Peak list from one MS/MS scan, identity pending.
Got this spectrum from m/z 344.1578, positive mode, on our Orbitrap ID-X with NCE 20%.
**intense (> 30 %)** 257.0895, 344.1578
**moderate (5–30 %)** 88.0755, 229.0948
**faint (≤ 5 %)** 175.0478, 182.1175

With [M+H]+ as the ion type, we get M = 344.1578 - 1.0073 = 343.1505.
Exam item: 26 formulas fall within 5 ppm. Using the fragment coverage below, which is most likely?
C14H17N9O2 0.0 ppm, 100%
C10H22FN5O7 +0.6 ppm, 97%
C16H20F3N3O2 -0.7 ppm, 100%
C13H21N5O6 +3.9 ppm, 100%
The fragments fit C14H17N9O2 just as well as C16H20F3N3O2, but the true formula is C16H20F3N3O2 (-0.7 ppm, RDBE 7).
Can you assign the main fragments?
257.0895 C12H12F3N2O+, loss of morpholine (C4H9NO)
229.0948 C11H12F3N2+, loss of C5H9NO2
182.1175 C10H16NO2+, loss of C6H5F3N2
175.0478 C7H6F3N2+, loss of C9H15NO2
88.0755 C4H10NO+, loss of C12H11F3N2O
Spectrum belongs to 4-{1-[3-(trifluoromethyl)pyridin-2-yl]piperidine-4-carbonyl}morpholine (C16H20F3N3O2); structure given as O=C(C1CCN(c2ncccc2C(F)(F)F)CC1)N1CCOCC1.
